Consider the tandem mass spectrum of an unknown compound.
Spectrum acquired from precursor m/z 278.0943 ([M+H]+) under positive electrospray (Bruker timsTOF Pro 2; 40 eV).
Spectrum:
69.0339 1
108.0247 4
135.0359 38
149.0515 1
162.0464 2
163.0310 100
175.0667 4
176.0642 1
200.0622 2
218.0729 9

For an [M+H]+ ion, the uncharged species has mass 278.0943 - 1.0073 = 277.0870 Da.
Accurate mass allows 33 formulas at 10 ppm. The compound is C13H12FN3O3 (+2.7 ppm, 9 rings plus double bonds).
Diagnostic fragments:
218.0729 C11H9FN3O+, loss of C2H4O2
163.0310 C8H4FN2O+, loss of C5H9NO2
135.0359 C7H4FN2+, loss of C6H9NO3
We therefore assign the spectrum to COC(=O)C1(NC(=O)c2cc(F)cc3[nH]cnc23)CC1, a compound of formula C13H12FN3O3.
